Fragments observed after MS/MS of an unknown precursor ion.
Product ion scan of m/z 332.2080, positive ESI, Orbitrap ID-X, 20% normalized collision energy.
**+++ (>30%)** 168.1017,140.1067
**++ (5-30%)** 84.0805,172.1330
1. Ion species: [M+H]+
2. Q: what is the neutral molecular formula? C17H25N5O2
3. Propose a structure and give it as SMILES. CCC(=O)N1CCCCC1C(=O)N1CCN(c2ncccn2)CC1
